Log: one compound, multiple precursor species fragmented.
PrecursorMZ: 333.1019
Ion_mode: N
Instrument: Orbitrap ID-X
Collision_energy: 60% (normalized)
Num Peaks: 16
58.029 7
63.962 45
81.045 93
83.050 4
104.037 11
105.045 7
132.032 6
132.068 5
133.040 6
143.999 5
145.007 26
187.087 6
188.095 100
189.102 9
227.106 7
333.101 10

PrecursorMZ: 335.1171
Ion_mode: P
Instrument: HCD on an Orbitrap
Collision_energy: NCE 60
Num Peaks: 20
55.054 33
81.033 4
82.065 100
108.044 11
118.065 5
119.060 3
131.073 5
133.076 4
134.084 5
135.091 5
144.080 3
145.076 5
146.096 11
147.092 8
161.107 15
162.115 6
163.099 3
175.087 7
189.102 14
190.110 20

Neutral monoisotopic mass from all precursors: 334.1092 from 333.1019 as [M-H]-; 334.1098 from 335.1171 as [M+H]+.
- Neutral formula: C15H18N4O3S
- Key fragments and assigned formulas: from the [M-H]- precursor, 188.095 C11H12N2O-, 145.007 C4H5N2O2S-, 104.037 C6H4N2-, 81.045 C4H5N2-, 63.962 O2S-
- Give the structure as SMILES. Cn1cc(S(=O)(=O)Nc2ccc(N3CCCCC3=O)cc2)cn1
